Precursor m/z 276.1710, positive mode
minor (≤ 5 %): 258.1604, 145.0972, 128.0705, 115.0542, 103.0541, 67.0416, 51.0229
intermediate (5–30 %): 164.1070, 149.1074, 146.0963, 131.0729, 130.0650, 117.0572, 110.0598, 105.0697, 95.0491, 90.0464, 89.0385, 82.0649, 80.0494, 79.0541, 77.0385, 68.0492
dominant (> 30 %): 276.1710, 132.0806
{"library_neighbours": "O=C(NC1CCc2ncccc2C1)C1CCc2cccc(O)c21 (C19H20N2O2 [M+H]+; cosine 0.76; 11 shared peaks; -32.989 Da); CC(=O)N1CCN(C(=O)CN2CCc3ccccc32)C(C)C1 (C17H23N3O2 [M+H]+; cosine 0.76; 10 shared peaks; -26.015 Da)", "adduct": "[M+H]+", "neutral_mass": "275.1634", "formula": "C15H21N3O2", "fragments": "132.0806 C9H10N+, 131.0729 C9H9N+, 130.0650 C9H8N+, 117.0572 C8H7N+, 68.0492 C4H6N+", "smiles": "O=C(CC1CNCC1O)NCc1cncc2c1CCC2", "instrument": "Orbitrap ID-X, MSn scans merged into one pseudo-MS2", "collision_energy": "merged NCE 20/40/45/60"}
